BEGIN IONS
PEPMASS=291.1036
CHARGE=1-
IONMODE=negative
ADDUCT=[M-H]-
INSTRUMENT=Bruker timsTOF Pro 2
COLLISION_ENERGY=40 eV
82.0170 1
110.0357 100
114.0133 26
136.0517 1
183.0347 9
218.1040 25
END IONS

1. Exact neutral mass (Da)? 292.1106
2. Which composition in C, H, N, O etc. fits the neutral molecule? C12H16N6OS
3. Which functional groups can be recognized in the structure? amide, tertiary amine, pyrazole
4. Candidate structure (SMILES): Cc1cnn(C2CN(CC(=O)Nc3nnc(C)s3)C2)c1
